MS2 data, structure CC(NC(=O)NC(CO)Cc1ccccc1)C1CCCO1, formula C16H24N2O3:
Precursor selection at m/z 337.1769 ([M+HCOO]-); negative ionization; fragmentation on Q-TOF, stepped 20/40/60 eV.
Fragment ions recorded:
116.0505 4 C8H6N-
133.0651 10 C9H9O-
157.0991 100 C7H13N2O2-
174.0468 5
291.1705 74 C16H23N2O3-
Ion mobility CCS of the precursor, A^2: 185.0
